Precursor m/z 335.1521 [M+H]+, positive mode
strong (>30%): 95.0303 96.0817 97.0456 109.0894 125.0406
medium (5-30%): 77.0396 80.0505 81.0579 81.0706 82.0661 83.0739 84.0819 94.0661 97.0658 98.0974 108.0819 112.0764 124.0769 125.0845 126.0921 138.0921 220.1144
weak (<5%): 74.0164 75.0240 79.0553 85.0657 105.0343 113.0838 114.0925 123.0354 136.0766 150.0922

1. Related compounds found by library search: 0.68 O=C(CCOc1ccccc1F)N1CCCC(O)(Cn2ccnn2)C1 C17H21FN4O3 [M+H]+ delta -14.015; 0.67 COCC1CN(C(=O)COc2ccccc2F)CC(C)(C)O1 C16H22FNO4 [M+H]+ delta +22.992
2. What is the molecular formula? C16H19FN4O3
3. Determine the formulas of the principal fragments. 125.0406 C7H6FO+, 96.0817 C6H10N+, 95.0303 C6H4F+
4. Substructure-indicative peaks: 84.0819 = tetrahydropyridinium (piperidine type)
5. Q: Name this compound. 2-(3-fluorophenoxy)-1-{3-hydroxy-3-[(1H-1,2,3-triazol-1-yl)methyl]piperidin-1-yl}ethan-1-one
6. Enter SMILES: O=C(COc1cccc(F)c1)N1CCCC(O)(Cn2ccnn2)C1
7. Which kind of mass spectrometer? Bruker timsTOF Pro 2
8. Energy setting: 40 eV
9. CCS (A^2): 170.3
